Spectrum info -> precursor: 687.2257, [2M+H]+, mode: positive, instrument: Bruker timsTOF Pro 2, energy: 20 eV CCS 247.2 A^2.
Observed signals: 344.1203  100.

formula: C16H17N5O2S
